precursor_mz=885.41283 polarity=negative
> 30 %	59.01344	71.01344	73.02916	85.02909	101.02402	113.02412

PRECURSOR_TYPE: [M+HCOO]-. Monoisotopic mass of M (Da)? 840.4144. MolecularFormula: C42H64O17. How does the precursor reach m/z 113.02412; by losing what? C38H60O16. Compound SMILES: COC1CC(OC2CCC3(C)C(CCC45CCC(C6=CC(=O)OC6)C(C)(CCC43)C5=O)C2)OC(C)C1OC1OC(COC2OC(CO)C(O)C(O)C2O)C(O)C(O)C1O. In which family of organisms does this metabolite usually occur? Apocynaceae. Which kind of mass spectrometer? Orbitrap ID-X. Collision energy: NCE 60%.
